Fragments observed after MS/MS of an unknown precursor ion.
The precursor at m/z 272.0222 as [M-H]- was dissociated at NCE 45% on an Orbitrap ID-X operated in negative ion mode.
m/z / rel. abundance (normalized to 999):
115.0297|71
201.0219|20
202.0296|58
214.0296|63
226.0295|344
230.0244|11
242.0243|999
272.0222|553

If [M-H]- is correct, the neutral compound is 272.0222 + 1.0073 = 273.0295 Da.
Formula: C13H8ClN3O2, -3.8 ppm, RDBE 11 (one of 20 candidates at 5 ppm).
Explained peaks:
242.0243 C13H7ClN2O-, loss of nitric oxide (NO)
226.0295 C13H7ClN2-, loss of a nitro radical (NO2)
115.0297 C7H3N2-, loss of C6H4ClNO2
Interpreted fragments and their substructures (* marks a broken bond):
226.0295 *c1ccc2nc(-c3ccc(Cl)cc3)[nH]c2c1
115.0297 *c1ccc2nc(*)[nH]c2c1
Correct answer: O=[N+]([O-])c1ccc2nc(-c3ccc(Cl)cc3)[nH]c2c1 with formula C13H8ClN3O2
